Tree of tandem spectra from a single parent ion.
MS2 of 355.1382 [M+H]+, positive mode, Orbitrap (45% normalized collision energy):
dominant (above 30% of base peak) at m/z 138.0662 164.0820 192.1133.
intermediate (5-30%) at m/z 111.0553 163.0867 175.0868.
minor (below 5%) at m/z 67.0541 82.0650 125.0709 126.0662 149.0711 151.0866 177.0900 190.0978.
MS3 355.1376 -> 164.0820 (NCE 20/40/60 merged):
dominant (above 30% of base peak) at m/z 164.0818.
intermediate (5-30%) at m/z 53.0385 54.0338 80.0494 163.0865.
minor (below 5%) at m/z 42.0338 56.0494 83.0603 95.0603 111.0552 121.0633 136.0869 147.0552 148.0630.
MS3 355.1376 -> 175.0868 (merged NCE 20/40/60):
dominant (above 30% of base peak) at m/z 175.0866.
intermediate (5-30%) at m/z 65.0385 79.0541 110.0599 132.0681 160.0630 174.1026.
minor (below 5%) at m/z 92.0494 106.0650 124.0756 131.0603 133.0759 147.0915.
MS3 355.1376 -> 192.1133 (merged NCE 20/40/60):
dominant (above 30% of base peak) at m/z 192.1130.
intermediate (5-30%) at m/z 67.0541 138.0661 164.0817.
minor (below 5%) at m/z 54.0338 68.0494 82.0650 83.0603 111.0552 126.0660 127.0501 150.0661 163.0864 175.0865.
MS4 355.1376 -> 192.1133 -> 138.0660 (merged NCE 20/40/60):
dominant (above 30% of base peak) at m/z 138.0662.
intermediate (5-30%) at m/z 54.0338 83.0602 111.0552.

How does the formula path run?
C16H18F3N4O2+ -(C8H8F3NO)-> C8H10N3O+
C16H18F3N4O2+ -(C6H7F3N2O)-> C10H11N2O+
C16H18F3N4O2+ -(C6H4F3NO)-> C10H14N3O+ -(C4H6)-> C6H8N3O+
Question: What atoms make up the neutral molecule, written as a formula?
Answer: C16H17F3N4O2
Question: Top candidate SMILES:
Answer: Cn1ccnc(N2CCC(COc3cccc(C(F)(F)F)n3)C2)c1=O
